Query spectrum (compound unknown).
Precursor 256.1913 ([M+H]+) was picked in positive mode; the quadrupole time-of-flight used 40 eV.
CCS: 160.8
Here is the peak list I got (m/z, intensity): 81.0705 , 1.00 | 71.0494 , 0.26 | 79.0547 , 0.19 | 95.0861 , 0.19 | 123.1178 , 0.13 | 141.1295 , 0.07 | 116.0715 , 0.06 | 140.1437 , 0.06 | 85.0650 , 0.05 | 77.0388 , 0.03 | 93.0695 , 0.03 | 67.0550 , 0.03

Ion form [M+H]+; neutral M computed as 256.1913 - 1.0073 = 255.1840.
How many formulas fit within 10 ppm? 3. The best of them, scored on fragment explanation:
C14H25NO3 +2.3 ppm, 98%
C12H22FN5 -7.4 ppm, 94%
C7H22FN7O2 +8.3 ppm, 0%
Under C14H25NO3, m/z 141.1295 reads as C9H17O+; under C12H22FN5 it has no valid formula.
Top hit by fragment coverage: C14H25NO3 [+2.3 ppm, RDBE 3]
Can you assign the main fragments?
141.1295 C9H17O+, loss of C5H9NO2
140.1437 C9H18N+, loss of C5H8O3
123.1178 C9H15+, loss of C5H11NO3
116.0715 C5H10NO2+, loss of C9H16O
95.0861 C7H11+, loss of C7H15NO3
85.0650 C5H9O+, loss of C9H17NO2
81.0705 C6H9+, loss of C8H17NO3
79.0547 C6H7+, loss of C8H19NO3
71.0494 C4H7O+, loss of C10H19NO2
Assign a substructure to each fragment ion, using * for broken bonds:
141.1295 *C1CCCOC1CC(C)C
116.0715 *NC(=O)C1CCCO1
71.0494 *C1CCCO1
Verdict: CC(C)CC1OCCCC1NC(=O)C1CCCO1 (formula C14H25NO3).
